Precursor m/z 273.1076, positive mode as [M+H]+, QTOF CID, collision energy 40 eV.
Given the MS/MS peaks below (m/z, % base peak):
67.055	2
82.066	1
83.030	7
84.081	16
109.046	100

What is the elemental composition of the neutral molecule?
C12H17FN2O2S
Canonical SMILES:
NCC(NS(=O)(=O)Cc1ccccc1F)C1CC1
